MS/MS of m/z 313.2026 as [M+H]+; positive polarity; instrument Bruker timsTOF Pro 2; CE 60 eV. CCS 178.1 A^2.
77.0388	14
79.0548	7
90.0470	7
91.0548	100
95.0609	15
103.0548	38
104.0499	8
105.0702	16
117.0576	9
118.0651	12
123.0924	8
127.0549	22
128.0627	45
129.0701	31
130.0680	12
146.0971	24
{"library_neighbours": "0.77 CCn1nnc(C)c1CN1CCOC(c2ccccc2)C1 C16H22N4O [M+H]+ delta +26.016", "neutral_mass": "312.1950", "formula": "C18H24N4O", "fragments": "128.0627 C10H8+; 103.0548 C8H7+; 91.0548 C7H7+", "smiles": "Cc1cnn(CC(C)NC(C(=O)NC2CC2)c2ccccc2)c1", "name": "N-cyclopropyl-2-{[1-(4-methyl-1H-pyrazol-1-yl)propan-2-yl]amino}-2-phenylacetamide"}
